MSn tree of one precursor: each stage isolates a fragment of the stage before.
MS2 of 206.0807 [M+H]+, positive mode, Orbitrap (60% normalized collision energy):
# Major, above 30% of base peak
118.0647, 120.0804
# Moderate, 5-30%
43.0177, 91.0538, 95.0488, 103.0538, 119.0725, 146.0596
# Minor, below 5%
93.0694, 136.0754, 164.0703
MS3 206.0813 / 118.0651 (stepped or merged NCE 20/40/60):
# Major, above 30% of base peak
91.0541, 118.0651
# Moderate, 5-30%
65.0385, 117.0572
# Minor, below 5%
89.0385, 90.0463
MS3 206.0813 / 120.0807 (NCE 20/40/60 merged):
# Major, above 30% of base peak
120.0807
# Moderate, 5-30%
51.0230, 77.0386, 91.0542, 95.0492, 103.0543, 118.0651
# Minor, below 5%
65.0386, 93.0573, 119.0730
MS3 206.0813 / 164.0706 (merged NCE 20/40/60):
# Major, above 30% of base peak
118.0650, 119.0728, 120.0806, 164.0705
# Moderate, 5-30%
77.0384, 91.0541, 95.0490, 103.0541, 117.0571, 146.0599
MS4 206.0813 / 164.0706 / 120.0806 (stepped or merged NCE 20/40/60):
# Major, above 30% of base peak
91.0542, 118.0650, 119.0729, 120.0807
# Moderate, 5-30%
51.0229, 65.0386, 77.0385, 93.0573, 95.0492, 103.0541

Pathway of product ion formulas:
C11H12NO3+, minus C3H4O3 gives C8H8N+
C11H12NO3+, minus C3H2O3 gives C8H10N+
C11H12NO3+, minus C2H2O gives C9H10NO2+, minus CO2 gives C8H10N+
1. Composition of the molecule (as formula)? C11H11NO3
2. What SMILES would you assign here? c1cc2c(cc1C(=O)O)CCN2C(C)=O
